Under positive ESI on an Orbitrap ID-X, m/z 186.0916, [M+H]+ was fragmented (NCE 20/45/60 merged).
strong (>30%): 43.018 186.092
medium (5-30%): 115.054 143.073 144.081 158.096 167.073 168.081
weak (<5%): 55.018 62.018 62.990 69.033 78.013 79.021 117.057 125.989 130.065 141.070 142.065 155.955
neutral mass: 185.0841
precursor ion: C12H12NO+
fragments: 168.081 C12H10N+; 167.073 C12H9N+; 144.081 C10H10N+; 143.073 C10H9N+; 43.018 C2H3O+
neutral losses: H2O (water) to 168.081
diagnostic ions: 130.065 = indolylmethyl (quinolinium)
formula: C12H11NO
rdbe: 8
groups: ketone, benzene ring, indole
smiles: CC(=O)C=Cc1c[nH]c2ccccc12
